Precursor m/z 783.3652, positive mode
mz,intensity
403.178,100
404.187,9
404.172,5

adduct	[2M+Na]+
neutral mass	380.1882
formula	C18H28N4O3S
instrument	Bruker timsTOF Pro 2
collision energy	40 eV
ccs	274.3
